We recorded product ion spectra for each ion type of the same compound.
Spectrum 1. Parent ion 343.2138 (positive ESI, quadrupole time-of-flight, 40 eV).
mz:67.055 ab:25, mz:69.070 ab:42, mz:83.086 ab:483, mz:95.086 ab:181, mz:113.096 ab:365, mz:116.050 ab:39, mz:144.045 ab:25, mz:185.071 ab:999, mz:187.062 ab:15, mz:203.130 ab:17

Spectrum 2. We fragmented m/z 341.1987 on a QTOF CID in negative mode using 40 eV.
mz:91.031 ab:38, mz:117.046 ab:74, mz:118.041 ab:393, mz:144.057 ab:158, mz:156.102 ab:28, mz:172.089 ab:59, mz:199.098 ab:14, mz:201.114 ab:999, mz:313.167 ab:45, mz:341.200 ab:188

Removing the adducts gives 342.2065 from 343.2138 as [M+H]+; 342.2060 from 341.1987 as [M-H]-.
1. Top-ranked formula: C19H26N4O2
2. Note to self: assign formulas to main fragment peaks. from the [M+H]+ precursor, 185.071 C11H9N2O+, 113.096 C7H13O+, 95.086 C7H11+, 83.086 C6H11+, 69.070 C5H9+
3. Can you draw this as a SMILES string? CC(C)C1CCOC1C(=O)N1CCC(Nc2ccc(C#N)cn2)CC1
4. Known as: 6-({1-[(2R,3R)-3-(propan-2-yl)oxolane-2-carbonyl]piperidin-4-yl}amino)pyridine-3-carbonitrile
